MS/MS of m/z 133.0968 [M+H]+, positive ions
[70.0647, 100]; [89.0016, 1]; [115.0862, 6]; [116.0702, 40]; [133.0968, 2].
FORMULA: C5H12N2O2
NP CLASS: Amino acids and Peptides / Small peptides
GROUPS: carboxylic acid; primary amine
SMILES: NCCCC(N)C(=O)O
NAME: L-ornithine
INSTRUMENT: Orbitrap ID-X
COLLISION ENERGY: 20% (normalized)
